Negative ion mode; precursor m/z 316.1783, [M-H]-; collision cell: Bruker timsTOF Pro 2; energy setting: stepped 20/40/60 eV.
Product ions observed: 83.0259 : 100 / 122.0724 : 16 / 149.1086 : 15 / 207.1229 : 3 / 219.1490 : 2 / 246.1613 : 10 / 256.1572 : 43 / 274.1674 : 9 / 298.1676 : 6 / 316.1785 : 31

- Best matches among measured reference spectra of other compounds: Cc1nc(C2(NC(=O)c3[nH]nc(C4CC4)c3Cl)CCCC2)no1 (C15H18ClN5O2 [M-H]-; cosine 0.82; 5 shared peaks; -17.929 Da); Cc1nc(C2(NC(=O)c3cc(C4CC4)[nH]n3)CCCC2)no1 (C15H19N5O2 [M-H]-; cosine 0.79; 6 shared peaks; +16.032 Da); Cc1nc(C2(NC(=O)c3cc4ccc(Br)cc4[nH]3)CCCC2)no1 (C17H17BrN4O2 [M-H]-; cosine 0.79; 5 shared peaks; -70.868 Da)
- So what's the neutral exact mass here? 317.1852
- Possible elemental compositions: C16H23N5O2 (+1.3 ppm), C13H27ClF3N3 (+3.2 ppm), C14H28N3O3P (-3.9 ppm), C15H28ClN3O2 (-4.5 ppm), C10H25F2N5O4 (-5.9 ppm); 15 CHNOPSFCl formulas within 10 ppm
- Which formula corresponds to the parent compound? C16H23N5O2
- Peak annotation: 256.1572 C14H18N5-, 122.0724 C6H8N3-, 83.0259 C3H3N2O-
- Predicted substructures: amide; pyrazole
- Report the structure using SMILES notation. Cc1nc(C(C)(C)NC(=O)c2cc(C3CCCCC3)[nH]n2)no1
- Best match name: 3-cyclohexyl-N-[2-(5-methyl-1,2,4-oxadiazol-3-yl)propan-2-yl]-1H-pyrazole-5-carboxamide
